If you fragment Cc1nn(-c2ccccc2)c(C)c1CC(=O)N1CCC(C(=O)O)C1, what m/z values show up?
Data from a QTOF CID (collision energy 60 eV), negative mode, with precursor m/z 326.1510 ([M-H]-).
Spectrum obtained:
96.0468[0.02] [C5H6NO-] 109.0770[0.12] [C6H9N2-] 114.0559[1.00] [C5H8NO2-] 142.0658[0.05] [C10H8N-]
